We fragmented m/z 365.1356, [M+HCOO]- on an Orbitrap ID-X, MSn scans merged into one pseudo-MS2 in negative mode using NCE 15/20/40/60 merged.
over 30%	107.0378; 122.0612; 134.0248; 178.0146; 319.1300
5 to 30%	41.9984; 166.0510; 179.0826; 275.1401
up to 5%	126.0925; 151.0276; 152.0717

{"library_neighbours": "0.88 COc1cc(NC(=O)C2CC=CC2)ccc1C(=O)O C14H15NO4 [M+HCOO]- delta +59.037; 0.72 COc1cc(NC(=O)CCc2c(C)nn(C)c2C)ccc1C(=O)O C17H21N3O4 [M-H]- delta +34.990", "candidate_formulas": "C16H20N2O5 (+0.5 ppm), C16H26ClFOS (-0.9 ppm), C17H24N2S2 (-2.2 ppm); 25 CHNOPSFCl formulas within 5 ppm", "formula": "C16H20N2O5", "precursor_ion": "C17H21N2O7-", "fragments": "319.1300 C16H19N2O5-; 178.0146 C8H4NO4-; 134.0248 C7H4NO2-; 122.0612 C7H8NO-; 107.0378 C6H5NO-", "smiles": "COc1cc(NC(=O)CN2CCCCCC2=O)ccc1C(=O)O"}
